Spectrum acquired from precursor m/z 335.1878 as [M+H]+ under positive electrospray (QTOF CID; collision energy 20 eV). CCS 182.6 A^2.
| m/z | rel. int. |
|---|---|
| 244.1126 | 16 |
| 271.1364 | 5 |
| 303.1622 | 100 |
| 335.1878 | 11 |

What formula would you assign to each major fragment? 303.1622 C16H20FN4O+, 271.1364 C15H16FN4+. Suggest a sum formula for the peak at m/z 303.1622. C16H20FN4O+. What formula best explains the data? C17H23FN4O2. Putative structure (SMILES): c1(-c2cc(N3CCN(CC(OC)OC)CC3)[nH]n2)ccccc1F.
